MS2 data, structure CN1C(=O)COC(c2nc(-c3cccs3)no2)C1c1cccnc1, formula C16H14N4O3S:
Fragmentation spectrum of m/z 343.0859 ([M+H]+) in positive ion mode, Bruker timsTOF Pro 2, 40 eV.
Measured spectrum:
high (>30%): 135.0926 [C8H11N2+],133.0769 [C8H9N2+],92.0501 [C6H6N+]
mid (5-30%): 191.0829 [C10H11N2O2+],121.0766 [C7H9N2+],120.0448 [C7H6NO+],118.0530 [C7H6N2+],106.0659 [C7H8N+]
low (<5%): 163.0867 [C9H11N2O+],161.0730,125.0173 [C5H5N2S+],123.0016 [C5H3N2S+]
Collision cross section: 180.1
